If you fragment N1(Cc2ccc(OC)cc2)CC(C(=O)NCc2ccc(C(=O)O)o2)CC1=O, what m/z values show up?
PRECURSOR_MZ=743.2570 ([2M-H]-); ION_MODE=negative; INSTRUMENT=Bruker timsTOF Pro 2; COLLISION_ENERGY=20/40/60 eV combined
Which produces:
mass: [178.051, 247.109, 327.135, 371.125, 743.259]
rel: [26, 6, 79, 100, 8]
Ion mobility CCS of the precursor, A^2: 253.3
